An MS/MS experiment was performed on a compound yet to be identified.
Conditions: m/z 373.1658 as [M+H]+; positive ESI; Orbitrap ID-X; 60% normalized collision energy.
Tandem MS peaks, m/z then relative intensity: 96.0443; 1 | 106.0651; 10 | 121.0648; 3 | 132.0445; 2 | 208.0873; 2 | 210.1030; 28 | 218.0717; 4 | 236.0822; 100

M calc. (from [M+H]+): 373.1658 - 1.0073 = 372.1585 Da
Accurate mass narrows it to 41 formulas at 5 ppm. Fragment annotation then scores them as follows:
C22H20N4O2 -0.3 ppm, 100%
C13H22FN8O2P -0.6 ppm, 100%
C12H18F2N10O2 +0.8 ppm, 100%
C15H25F4N2O2P -1.2 ppm, 99%
C15H17FN10O +3.9 ppm, 100%
Coverage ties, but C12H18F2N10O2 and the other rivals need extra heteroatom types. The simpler C22H20N4O2 is right (-0.3 ppm; RDBE 15).
My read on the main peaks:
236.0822 C14H10N3O+, loss of C8H11NO
218.0717 C14H8N3+, loss of C8H13NO2
210.1030 C13H12N3+, loss of C9H9NO2
106.0651 C7H8N+, loss of C15H13N3O2
Pieces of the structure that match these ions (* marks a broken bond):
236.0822 *C(=O)Nc1ccccc1-c1cn2ccccc2n1
210.1030 *Nc1ccccc1-c1cn2ccccc2n1
106.0651 *NCc1ccc(*)cc1
Annotation: C(=O)(NCc1ccc(OC)cc1)Nc1ccccc1-c1cn2ccccc2n1, C22H20N4O2
